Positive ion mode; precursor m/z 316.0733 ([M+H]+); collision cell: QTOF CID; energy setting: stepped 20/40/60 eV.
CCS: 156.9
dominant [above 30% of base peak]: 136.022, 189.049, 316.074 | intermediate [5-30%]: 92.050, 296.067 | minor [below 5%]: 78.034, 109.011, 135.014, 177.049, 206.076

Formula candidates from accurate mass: C12H11F2N3O5 (-2.1 ppm), C13H12F3N3OS (+2.2 ppm), C10H10F5N3O3 (+5.7 ppm), C23H9NO (-7.6 ppm); 64 CHNOPSFCl formulas within 10 ppm
Q: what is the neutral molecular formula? C13H12F3N3OS
Give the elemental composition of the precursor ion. C13H13F3N3OS+
Fragment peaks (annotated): 296.067 C13H12F2N3OS+
Propose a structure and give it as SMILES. O=C(CC(F)(F)F)NCCc1nc(-c2ccccn2)cs1
Q: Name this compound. 3,3,3-trifluoro-N-{2-[4-(pyridin-2-yl)-1,3-thiazol-2-yl]ethyl}propanamide
